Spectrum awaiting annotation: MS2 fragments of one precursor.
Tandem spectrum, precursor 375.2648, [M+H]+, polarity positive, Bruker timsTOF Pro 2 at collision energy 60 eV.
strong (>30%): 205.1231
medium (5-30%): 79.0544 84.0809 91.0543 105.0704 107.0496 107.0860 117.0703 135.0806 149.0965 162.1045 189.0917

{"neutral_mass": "374.2569", "precursor_ion": "C22H35N2O3+", "fragments": "205.1231 C13H17O2+, 107.0496 C7H7O+, 105.0704 C8H9+, 91.0543 C7H7+, 84.0809 C5H10N+", "diagnostic_ions": "91.0543 = benzyl/tropylium, 84.0809 = tetrahydropyridinium (piperidine type)", "formula": "C22H34N2O3", "rdbe": "7", "groups": "amide; phenol; benzene ring; piperidine", "smiles": "c1(C(C)C)cc(C(=O)NC2CCN(C(=O)C(C)C)CC2)c(O)c(C(C)C)c1"}
